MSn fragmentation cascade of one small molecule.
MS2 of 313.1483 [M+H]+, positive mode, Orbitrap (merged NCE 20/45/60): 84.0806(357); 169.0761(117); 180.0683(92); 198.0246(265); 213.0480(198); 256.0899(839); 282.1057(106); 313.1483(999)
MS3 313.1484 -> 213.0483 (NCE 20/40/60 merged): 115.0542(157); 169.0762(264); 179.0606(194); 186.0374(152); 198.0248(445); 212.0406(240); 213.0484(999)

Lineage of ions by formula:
C17H21N4S+ -(C5H12N2)-> C12H9N2S+
Formula: C17H20N4S
Which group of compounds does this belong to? Organoheterocyclic compounds / Benzodiazepines
Enter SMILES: Cc1cc2c(s1)Nc1ccccc1N=C2N1CCN(C)CC1
What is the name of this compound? olanzapine
